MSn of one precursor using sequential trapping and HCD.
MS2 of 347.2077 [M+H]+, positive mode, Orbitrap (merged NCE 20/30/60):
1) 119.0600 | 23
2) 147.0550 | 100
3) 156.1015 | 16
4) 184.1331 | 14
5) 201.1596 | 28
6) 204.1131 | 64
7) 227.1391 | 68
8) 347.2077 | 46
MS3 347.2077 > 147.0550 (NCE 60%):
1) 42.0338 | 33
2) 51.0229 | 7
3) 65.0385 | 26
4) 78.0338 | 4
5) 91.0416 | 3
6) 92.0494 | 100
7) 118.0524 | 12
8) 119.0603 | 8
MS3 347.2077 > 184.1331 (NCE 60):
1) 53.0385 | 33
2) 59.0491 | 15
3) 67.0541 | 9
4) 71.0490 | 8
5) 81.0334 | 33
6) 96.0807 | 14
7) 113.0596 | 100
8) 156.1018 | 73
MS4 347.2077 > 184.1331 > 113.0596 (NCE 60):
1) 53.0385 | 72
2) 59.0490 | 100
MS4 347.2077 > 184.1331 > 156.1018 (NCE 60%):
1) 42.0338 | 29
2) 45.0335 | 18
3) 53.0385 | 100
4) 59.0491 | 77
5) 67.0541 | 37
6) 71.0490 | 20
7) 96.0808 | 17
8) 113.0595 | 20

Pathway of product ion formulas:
C18H27N4O3+ -(C10H20N2O2)-> C8H7N2O+
C18H27N4O3+ -(C8H9N3O)-> C10H18NO2+ -(C4H9N)-> C6H9O2+
C18H27N4O3+ -(C8H9N3O)-> C10H18NO2+ -(C2H4)-> C8H14NO2+
Elemental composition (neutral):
C18H26N4O3
SMILES:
COC(=O)C1CCN(CCCNC(=O)c2cc3c(ccn3C)[nH]2)CC1
